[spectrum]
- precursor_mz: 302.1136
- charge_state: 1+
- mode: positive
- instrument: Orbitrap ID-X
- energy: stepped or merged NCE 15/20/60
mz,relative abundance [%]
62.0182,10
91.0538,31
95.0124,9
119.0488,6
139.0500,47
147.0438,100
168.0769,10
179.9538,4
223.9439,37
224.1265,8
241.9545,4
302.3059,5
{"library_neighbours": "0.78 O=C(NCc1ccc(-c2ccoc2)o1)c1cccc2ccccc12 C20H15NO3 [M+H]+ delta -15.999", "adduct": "[M+H]+", "neutral_mass": "301.1063", "candidate_formulas": "C15H15N3O4 (+0.2 ppm), C12H16FN3O5 (-3.6 ppm), C11H22F2NO2PS (-4.5 ppm); 18 CHNOPSFCl formulas within 5 ppm", "formula": "C15H15N3O4", "fragments": "168.0769 C7H10N3O2+; 147.0438 C9H7O2+; 139.0500 C6H7N2O2+; 119.0488 C8H7O+; 91.0538 C7H7+", "smiles": "COc1nn(C)cc1C(=O)NCc1ccc(-c2ccco2)o1"}
